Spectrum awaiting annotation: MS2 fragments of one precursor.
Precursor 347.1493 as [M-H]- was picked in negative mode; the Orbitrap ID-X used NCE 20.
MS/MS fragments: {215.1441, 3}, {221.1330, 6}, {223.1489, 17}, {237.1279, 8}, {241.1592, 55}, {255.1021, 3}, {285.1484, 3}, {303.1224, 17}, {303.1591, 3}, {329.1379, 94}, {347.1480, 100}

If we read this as [M-H]-, the neutral should be 347.1493 + 1.0073 = 348.1566 Da.
Got 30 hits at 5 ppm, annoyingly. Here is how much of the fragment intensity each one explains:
C9H22F2N6O6 -0.9 ppm, 100%
C13H25N4O5P +0.9 ppm, 100%
C19H24O6 -2.0 ppm, 100%
C12H21FN6O5 +2.4 ppm, 100%
Fragment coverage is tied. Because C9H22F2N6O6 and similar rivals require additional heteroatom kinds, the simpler C19H24O6 is chosen (-2.0 ppm; RDBE 8).
Interpretation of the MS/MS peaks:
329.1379 C19H21O5-, loss of water (H2O)
303.1591 C18H23O4-, loss of carbon dioxide (CO2)
303.1224 C17H19O5-, loss of C2H4O
285.1484 C18H21O3-, loss of CH2O3
241.1592 C17H21O-, loss of C2H2O5
237.1279 C17H17O-, loss of C2H6O5
223.1489 C17H19-, loss of C2H4O6
221.1330 C17H17-, loss of C2H6O6
Portions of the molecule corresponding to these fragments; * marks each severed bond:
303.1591 *C1C2C3(C)C(=O)OC2(C(O)CC3O)C2CCC3CC12CC3=C
Identity: Gibberellin A54, C19H24O6, structure C=C1CC23CC1CCC2C12OC(=O)C(C)(C(O)CC1O)C2C3C(=O)O.
Classification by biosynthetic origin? Terpenoids > Diterpenoids > Gibberellins
